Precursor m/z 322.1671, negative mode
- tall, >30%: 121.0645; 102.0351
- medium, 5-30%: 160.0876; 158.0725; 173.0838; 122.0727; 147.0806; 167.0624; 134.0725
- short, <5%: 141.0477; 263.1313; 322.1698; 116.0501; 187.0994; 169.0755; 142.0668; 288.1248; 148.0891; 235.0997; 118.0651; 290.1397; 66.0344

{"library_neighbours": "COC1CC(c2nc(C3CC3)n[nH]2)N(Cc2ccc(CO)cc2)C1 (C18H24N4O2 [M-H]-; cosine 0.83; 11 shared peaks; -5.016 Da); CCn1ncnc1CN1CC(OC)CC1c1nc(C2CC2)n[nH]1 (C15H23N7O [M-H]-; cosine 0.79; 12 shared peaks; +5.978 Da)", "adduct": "[M-H]-", "candidate_formulas": "C18H21N5O (-0.7 ppm), C13H21F4N5 (+3.3 ppm), C15H27F2NO2S (+4.1 ppm); 21 CHNOPSFCl formulas within 10 ppm", "formula": "C18H21N5O", "groups": "methoxy; tertiary amine; nitrile; benzene ring; pyrrolidine", "smiles": "COC1CC(c2nc(C3CC3)n[nH]2)N(Cc2cccc(C#N)c2)C1", "instrument": "Bruker timsTOF Pro 2", "collision_energy": "40 eV", "ccs": "195.1"}
